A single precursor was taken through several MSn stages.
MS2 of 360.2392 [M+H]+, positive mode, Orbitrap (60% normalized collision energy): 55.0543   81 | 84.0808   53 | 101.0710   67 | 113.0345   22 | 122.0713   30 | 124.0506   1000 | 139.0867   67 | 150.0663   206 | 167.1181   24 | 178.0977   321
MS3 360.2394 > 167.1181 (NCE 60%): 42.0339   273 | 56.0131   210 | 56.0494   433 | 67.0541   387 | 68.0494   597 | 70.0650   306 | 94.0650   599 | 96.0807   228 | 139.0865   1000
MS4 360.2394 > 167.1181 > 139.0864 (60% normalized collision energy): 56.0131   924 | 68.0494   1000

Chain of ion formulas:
C19H30N5O2+ -(C10H15N3O)-> C9H15N2O+ -(C2H4)-> C7H11N2O+
FORMULA	C19H29N5O2
SMILES	O=C1NCCCN1C1CCN(c2cncc(OC3CCCCC3)n2)CC1
